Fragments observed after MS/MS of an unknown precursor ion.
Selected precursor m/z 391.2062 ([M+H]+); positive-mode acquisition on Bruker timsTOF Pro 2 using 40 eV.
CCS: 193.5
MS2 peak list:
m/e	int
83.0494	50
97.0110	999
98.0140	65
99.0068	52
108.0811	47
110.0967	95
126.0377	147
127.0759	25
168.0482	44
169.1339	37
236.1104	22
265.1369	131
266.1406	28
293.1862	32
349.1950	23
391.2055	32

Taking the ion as [M+H]+, the neutral mass is 391.2062 - 1.0073 = 390.1989 Da.
formula_candidates=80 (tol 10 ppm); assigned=C21H30N2O3S; error=+3.1 ppm; rdbe=8
Annotated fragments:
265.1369 C14H21N2OS+, loss of C7H10O2
168.0482 C8H10NOS+, loss of C13H21NO2
126.0377 C6H8NS+, loss of C15H23NO3
110.0967 C7H12N+, loss of C14H19NO3S
108.0811 C7H10N+, loss of C14H21NO3S
97.0110 C5H5S+, loss of C16H26N2O3
83.0494 C5H7O+, loss of C16H24N2O2S
Q: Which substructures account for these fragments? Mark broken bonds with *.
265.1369 *N1CCC2(CC1)CC2N(Cc1ccsc1)C(C)=O
168.0482 *C(*)N(Cc1ccsc1)C(C)=O
110.0967 *C1CC12CCN(*)CC2
108.0811 *C1CC12CCN(*)CC2
Structure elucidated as CC(=O)N(Cc1ccsc1)C1CC12CCN(C(=O)CCC1CCOC1)CC2; its formula is C21H30N2O3S.
